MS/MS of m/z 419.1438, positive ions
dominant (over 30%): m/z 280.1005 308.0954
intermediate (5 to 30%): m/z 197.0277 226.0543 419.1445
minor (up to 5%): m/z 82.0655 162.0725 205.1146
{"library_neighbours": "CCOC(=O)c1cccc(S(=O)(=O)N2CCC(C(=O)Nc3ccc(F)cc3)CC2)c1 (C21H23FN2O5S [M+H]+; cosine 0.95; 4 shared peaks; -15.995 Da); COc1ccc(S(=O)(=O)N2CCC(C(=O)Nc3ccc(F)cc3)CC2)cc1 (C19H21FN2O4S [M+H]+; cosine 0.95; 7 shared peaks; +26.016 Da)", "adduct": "[M+H]+", "candidate_formulas": "C21H23FN2O4S (+0.6 ppm), C12H23FN4O11 (+4.3 ppm), C21H24ClFN4S (-6.9 ppm); 203 CHNOPSFCl formulas within 10 ppm", "formula": "C21H23FN2O4S", "fragments": "308.0954 C15H18NO4S+, 280.1005 C14H18NO3S+", "name": "1-(4-cyclopropoxybenzenesulfonyl)-N-(4-fluorophenyl)piperidine-4-carboxamide", "smiles": "O=C(Nc1ccc(F)cc1)C1CCN(S(=O)(=O)c2ccc(OC3CC3)cc2)CC1", "instrument": "Bruker timsTOF Pro 2", "collision_energy": "20 eV", "ccs": "200.1"}
